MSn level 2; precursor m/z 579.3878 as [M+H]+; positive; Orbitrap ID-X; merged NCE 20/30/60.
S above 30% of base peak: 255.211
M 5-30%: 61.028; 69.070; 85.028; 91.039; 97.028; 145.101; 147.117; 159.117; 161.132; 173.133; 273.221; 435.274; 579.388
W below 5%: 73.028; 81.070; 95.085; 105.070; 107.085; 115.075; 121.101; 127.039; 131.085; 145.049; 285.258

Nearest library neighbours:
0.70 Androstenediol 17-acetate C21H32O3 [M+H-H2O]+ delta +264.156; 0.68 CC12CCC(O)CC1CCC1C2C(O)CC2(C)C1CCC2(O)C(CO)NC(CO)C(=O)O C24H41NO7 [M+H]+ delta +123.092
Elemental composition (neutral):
C33H54O8
Chemical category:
Lipids and lipid-like molecules > Steroids and steroid derivatives
Natural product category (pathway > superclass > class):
Terpenoids / Steroids
Give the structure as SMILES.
CC1CCC2(OC1)OC1CC3C4CCC5CC(OC6OC(CO)C(O)C(O)C6O)CCC5(C)C4CCC3(C)C1C2C
Name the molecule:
TIMOSAPONIN A1
From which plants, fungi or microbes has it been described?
Anemarrhena asphodeloides, Solanum melongena, Solanum lyratum
